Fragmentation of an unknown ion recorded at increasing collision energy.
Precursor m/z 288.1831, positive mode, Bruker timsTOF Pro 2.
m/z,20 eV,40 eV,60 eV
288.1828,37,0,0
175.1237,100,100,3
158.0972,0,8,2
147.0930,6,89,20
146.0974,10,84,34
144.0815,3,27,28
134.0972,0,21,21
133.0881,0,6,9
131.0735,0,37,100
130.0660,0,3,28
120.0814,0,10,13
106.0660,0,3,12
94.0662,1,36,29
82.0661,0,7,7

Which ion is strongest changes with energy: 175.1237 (C11H15N2+) at the low end, 131.0735 (C9H9N+) at the high end.
- What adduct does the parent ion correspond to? [M+H]+
- Major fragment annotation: 175.1237 C11H15N2+; 147.0930 C9H11N2+; 146.0974 C10H12N+; 144.0815 C10H10N+; 134.0972 C9H12N+; 131.0735 C9H9N+; 130.0660 C9H8N+; 120.0814 C8H10N+
- Empirical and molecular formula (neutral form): C15H21N5O
- Please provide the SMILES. Cc1cccc(C2CCCN2Cc2nc(N(C)C)no2)n1
- Name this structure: N,N-dimethyl-5-{[2-(6-methylpyridin-2-yl)pyrrolidin-1-yl]methyl}-1,2,4-oxadiazol-3-amine
